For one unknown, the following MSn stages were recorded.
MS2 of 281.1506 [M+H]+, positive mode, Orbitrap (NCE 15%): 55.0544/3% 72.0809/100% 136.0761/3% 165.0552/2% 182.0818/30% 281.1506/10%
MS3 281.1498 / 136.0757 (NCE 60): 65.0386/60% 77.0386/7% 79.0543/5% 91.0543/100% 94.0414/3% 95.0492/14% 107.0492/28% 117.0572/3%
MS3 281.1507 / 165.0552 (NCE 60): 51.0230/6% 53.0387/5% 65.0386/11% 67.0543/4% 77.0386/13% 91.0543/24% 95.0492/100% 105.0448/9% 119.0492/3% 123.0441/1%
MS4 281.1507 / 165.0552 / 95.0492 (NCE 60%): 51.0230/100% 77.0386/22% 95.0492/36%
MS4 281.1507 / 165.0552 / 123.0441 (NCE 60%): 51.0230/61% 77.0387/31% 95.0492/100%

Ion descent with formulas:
C14H21N2O4+, minus C6H11NO3 gives C8H10NO+
C14H21N2O4+, minus C5H12N2O gives C9H9O3+, minus C3H2O2 gives C6H7O+
C14H21N2O4+, minus C5H12N2O gives C9H9O3+, minus C2H2O gives C7H7O2+
Q: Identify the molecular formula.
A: C14H20N2O4
Q: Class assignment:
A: Organic acids and derivatives > Carboxylic acids and derivatives > Amino acids, peptides, and analogues
Q: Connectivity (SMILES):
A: NC(C(=O)NC(Cc1ccc(O)cc1)C(=O)O)C(C)C
Q: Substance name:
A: Val-Tyr
